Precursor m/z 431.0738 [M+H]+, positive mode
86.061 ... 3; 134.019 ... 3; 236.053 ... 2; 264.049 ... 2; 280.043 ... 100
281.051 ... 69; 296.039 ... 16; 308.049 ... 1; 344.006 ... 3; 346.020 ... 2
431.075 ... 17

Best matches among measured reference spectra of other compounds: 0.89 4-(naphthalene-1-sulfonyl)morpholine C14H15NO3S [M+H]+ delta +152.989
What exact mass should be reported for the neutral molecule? 430.0657
Possible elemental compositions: C10H21Cl2FN4O9 (-1.0 ppm), C20H18N2O5S2 (+1.9 ppm), C15H14Cl2F2N8O (+6.9 ppm); 330 CHNOPSFCl formulas within 10 ppm
Empirical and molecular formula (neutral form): C20H18N2O5S2
Which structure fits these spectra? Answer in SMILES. O=C(O)c1cccc(-c2nc(-c3ccc(S(=O)(=O)N4CCOCC4)cc3)cs2)c1
Which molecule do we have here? 3-{4-[4-(morpholine-4-sulfonyl)phenyl]-1,3-thiazol-2-yl}benzoic acid
MS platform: Bruker timsTOF Pro 2
Energy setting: 40 eV
CCS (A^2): 210.9
